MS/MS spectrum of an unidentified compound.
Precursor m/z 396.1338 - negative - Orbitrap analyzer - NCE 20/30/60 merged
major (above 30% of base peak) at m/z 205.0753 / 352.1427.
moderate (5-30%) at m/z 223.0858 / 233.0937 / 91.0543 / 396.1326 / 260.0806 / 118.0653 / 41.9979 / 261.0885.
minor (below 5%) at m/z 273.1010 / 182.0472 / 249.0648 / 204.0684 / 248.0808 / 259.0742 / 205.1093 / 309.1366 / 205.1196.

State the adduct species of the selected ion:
[M-H]-
Neutral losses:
CO2 (carbon dioxide) to 352.1427
Anything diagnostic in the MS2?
41.9979 = cyanate
Neutral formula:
C24H19N3O3
Identify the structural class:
Organic acids and derivatives > Carboxylic acids and derivatives > Amino acids, peptides, and analogues
Anyone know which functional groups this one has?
carboxylic acid; amide; benzene ring; pyridine
Report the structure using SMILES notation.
O=C(NC(Cc1ccccc1)C(=O)O)c1cc(-c2ccccn2)nc2ccccc12
